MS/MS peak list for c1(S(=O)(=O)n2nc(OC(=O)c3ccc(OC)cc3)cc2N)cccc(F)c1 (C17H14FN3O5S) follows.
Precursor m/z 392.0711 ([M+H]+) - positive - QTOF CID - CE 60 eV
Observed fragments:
{"msms": [[77.0387, 0.27, "C6H5+"], [79.0544, 0.03, "C6H7+"], [92.0257, 0.14], [107.0494, 0.20, "C7H7O+"], [135.0444, 1.00, "C8H7O2+"]]}
